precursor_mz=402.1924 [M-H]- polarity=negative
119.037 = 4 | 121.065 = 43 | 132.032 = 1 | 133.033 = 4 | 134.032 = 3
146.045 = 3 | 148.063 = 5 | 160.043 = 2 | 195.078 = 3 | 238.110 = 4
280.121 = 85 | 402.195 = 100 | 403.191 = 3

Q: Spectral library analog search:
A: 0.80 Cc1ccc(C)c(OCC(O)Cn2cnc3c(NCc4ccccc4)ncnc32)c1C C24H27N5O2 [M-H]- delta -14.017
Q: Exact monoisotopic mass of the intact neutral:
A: 403.2008
Q: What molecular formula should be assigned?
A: C23H25N5O2
Q: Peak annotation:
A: 280.121 C15H14N5O-, 238.110 C13H12N5-, 148.063 C6H6N5-, 121.065 C8H9O-, 119.037 C5H3N4-
Q: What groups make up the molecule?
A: alcohol, benzene ring, imidazole, pyrimidine
Q: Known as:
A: 1-[6-(benzylamino)-9H-purin-9-yl]-3-(2,5-dimethylphenoxy)propan-2-ol
Q: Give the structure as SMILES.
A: c1nc2c(NCc3ccccc3)ncnc2n1CC(O)COc1cc(C)ccc1C
Q: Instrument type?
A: Bruker timsTOF Pro 2
Q: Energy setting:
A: 20/40/60 eV combined
Q: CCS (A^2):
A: 204.9
